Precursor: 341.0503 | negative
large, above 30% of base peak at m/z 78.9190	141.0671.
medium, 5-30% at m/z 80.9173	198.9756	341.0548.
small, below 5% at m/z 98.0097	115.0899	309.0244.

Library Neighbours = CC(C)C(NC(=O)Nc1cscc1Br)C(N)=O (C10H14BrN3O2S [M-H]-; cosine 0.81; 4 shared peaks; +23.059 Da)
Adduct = [M-H]-
Formula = C14H19BrN2O3
Precursor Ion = C14H18BrN2O3-
Fragments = 141.0671 C6H9N2O2-, 78.9190 Br-
Diagnostic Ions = 78.9190 = bromide
Rdbe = 6
Groups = amide; methoxy; benzene ring; aryl bromide
Smiles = COc1ccc(Br)cc1CC(=O)NC(C(N)=O)C(C)C
Instrument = Bruker timsTOF Pro 2
Collision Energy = stepped 20/40/60 eV
Ccs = 169.6
